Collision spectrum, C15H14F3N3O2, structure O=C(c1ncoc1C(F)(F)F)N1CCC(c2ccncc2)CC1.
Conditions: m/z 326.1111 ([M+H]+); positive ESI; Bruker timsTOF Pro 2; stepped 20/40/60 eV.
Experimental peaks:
s (above 30% of base peak): m/z 326.112
m (5-30%): m/z 120.081, 163.996, 118.066, 80.050, 132.081, 146.097, 117.058, 130.066
w (below 5%): m/z 144.082, 106.065, 113.999
